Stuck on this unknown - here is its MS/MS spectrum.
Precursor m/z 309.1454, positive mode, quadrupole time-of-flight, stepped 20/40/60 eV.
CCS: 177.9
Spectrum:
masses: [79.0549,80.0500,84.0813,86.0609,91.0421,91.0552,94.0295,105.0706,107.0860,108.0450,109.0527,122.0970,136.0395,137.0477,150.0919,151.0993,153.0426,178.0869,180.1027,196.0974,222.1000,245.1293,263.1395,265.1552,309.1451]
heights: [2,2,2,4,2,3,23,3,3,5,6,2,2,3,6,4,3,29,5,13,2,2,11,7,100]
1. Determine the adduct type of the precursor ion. [M+H]+
2. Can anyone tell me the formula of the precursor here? C15H21N2O5+
3. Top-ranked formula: C15H20N2O5
4. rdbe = 7
5. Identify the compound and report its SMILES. CC(C)Cc1cc(C(=O)N2CCOCC2C(=O)O)cc(O)n1
